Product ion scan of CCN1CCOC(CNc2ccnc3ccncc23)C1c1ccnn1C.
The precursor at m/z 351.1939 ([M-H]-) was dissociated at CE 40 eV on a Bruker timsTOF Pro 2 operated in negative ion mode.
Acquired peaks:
-----
	129.0465 : 10
	144.0566 : 100
	168.0546 : 5
	180.0543 : 3
	248.0945 : 17
	262.1120 : 14
	263.1180 : 69
	277.1227 : 12
-----
